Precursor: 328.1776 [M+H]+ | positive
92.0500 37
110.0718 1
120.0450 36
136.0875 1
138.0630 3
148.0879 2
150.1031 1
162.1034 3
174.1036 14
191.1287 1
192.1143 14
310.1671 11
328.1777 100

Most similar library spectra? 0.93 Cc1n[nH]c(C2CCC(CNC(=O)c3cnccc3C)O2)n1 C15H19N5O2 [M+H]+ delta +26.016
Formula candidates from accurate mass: C17H21N5O2 (+2.4 ppm), C9H25N7O4S (+4.4 ppm), C11H23F2N5O4 (-4.5 ppm), C11H26ClN5O4 (+9.1 ppm); 31 CHNOPSFCl formulas within 10 ppm
State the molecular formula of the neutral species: C17H21N5O2
What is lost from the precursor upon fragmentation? H2O (water) to 310.1671
Give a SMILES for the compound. Cc1ncccc1C(=O)NCC1CCC(c2nc(C3CC3)n[nH]2)O1
Instrument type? Bruker timsTOF Pro 2
Which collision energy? stepped 20/40/60 eV
CCS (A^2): 178.5
